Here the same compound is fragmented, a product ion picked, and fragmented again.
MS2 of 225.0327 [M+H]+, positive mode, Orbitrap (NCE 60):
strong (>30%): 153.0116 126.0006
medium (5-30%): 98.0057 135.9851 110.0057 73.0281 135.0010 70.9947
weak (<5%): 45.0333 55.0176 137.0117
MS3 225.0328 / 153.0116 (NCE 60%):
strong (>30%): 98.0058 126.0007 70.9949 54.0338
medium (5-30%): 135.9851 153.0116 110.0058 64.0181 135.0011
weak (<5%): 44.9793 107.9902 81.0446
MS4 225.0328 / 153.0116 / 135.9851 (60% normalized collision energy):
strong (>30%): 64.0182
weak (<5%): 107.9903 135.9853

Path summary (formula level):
C9H9N2O3S+, minus C3H4O2 gives C6H5N2OS+, minus H3N gives C6H2NOS+
- Best-fit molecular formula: C9H8N2O3S
- Please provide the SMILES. O=C(O)CCn1cnc2ccsc2c1=O
